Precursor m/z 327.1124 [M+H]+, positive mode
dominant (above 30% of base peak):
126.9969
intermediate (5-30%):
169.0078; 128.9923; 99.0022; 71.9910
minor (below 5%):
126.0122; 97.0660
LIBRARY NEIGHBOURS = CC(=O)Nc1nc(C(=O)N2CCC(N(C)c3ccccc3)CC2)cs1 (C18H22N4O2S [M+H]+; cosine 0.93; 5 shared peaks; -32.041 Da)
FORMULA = C13H18N4O4S
PRECURSOR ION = C13H19N4O4S+
FRAGMENTS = 169.0078 C6H5N2O2S+; 126.9969 C4H3N2OS+; 99.0022 C3H3N2S+; 97.0660 C6H9O+
SMILES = O=C(N)C1(CNC(=O)c2csc(NC(C)=O)n2)CCOCC1
INSTRUMENT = Bruker timsTOF Pro 2
COLLISION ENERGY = 60 eV
CCS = 175.3
